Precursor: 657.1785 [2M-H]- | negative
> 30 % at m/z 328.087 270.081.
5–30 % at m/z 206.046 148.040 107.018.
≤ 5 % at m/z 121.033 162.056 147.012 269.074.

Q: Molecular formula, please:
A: C14H19NO6S
Q: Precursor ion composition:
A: C28H37N2O12S2-
Q: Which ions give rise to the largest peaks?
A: 328.087 C14H18NO6S-, 270.081 C12H16NO4S-, 206.046 C10H8NO4-, 148.040 C8H6NO2-, 107.018 C3H7O2S-
Q: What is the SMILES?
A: Cc1cc(OCC(=O)O)ccc1NC(=O)CS(=O)(=O)C(C)C
Q: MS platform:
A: Bruker timsTOF Pro 2
Q: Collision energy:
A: stepped 20/40/60 eV
Q: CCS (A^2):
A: 239.1
